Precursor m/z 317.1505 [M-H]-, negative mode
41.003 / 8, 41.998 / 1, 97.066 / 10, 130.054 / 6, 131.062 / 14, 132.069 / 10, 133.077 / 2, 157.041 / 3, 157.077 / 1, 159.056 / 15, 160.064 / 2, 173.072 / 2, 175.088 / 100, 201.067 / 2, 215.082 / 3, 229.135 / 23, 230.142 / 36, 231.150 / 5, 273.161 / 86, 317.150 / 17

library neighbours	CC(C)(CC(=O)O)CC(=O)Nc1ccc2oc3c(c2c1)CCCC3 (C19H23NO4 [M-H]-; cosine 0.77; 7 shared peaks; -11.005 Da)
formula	C17H22N2O4
smiles	CC(=O)N1CCc2cc(NC(=O)CC(C)(C)CC(=O)O)ccc21
instrument	Orbitrap ID-X, MSn scans merged into one pseudo-MS2
collision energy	NCE 20/40/45/60 merged
